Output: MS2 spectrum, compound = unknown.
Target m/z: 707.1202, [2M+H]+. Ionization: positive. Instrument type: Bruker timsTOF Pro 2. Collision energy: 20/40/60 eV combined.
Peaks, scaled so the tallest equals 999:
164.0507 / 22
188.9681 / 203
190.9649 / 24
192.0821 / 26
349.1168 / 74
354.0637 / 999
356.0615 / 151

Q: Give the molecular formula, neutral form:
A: C16H16FNO3S2
Q: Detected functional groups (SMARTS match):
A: amide, sulfone, benzene ring, thiophene, aryl fluoride
Q: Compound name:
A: 8-fluoro-1-(5-methanesulfonylthiophene-3-carbonyl)-5-methyl-1,2,3,4-tetrahydroquinoline
Q: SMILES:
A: C(=O)(c1csc(S(C)(=O)=O)c1)N1CCCc2c(C)ccc(F)c21
